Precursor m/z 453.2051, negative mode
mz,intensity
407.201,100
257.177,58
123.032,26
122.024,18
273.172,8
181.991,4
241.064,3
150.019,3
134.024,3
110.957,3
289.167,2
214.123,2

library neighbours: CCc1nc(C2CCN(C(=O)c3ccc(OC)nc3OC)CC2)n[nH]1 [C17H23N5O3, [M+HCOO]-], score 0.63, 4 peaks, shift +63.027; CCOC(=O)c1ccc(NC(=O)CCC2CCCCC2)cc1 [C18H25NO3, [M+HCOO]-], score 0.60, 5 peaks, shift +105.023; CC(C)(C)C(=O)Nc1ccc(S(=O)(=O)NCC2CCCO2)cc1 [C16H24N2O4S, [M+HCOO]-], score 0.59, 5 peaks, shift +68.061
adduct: [M+HCOO]-
formula: C21H32N2O4S
fragments: 407.201 C21H31N2O4S-, 241.064 C10H13N2O3S-, 181.991 C7H4NO3S-
neutral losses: CH2O2 (formic acid from the adduct) to 407.201
smiles: CCCCC1CCC(C(=O)Nc2ccc(S(=O)(=O)N3CCOCC3)cc2)CC1
instrument: Orbitrap ID-X
collision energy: merged NCE 15/20/60
